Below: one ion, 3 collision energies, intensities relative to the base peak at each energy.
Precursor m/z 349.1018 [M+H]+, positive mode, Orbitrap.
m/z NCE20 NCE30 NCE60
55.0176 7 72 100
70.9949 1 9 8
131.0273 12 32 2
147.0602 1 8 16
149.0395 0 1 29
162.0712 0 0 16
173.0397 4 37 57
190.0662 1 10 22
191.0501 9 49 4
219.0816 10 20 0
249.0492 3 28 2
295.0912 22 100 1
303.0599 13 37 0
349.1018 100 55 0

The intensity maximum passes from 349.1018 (C17H18FN2O3S+) at low energy to 55.0176 (C3H3O+) at high energy.
FRAGMENTS: 303.0599 C15H12FN2O2S+; 295.0912 C14H16FN2O2S+; 249.0492 C12H10FN2OS+; 219.0816 C13H12FO2+; 191.0501 C11H8FO2+; 190.0662 C11H9FNO+; 173.0397 C11H6FO+; 162.0712 C10H9FN+
FORMULA: C17H17FN2O3S
SMILES: CCOC(=O)C1=C(C)N=C2SCCC(=O)N2C1c1cccc(F)c1
